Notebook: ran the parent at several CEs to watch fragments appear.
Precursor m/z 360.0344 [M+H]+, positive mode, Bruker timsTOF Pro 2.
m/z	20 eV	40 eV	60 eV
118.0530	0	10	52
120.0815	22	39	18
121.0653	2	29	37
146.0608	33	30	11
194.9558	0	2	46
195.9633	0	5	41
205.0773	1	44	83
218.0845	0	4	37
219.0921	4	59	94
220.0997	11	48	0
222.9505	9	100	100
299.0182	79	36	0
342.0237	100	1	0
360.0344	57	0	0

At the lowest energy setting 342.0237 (C16H13BrN3O+) is the base peak; at the highest, 222.9505 (C8H4BrN2O+) is.
Annotated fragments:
342.0237 C16H13BrN3O+, 222.9505 C8H4BrN2O+, 195.9633 C7H5BrN2+, 194.9558 C7H4BrN2+, 146.0608 C9H8NO+, 121.0653 C8H9O+, 120.0815 C8H10N+, 118.0530 C7H6N2+
Best-fit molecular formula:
C16H14BrN3O2
Structure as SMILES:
O=C(NCc1cccc(CO)c1)c1c[nH]c2ncc(Br)cc12
